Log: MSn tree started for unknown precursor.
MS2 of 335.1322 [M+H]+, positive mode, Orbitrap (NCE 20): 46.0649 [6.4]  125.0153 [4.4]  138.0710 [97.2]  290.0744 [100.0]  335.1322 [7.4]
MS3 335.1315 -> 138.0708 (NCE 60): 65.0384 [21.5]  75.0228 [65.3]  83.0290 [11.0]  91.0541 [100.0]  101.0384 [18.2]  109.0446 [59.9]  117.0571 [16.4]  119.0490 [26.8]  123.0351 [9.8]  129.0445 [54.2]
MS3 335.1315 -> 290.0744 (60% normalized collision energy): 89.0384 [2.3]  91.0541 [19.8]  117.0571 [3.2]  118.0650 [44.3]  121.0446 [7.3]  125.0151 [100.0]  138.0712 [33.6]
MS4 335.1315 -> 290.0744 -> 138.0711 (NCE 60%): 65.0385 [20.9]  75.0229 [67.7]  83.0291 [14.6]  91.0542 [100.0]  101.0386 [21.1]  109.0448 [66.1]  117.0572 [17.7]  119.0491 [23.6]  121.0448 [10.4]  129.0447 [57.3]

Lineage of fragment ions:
C18H21ClFN2O+ -(C10H12ClNO)-> C8H9FN+
C18H21ClFN2O+ -(C2H7N)-> C16H14ClFNO+ -(C8H5ClO)-> C8H9FN+
{"formula": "C18H20ClFN2O", "smiles": "c1cc(C(CNC(=O)Cc2ccc(Cl)cc2)N(C)C)ccc1F"}
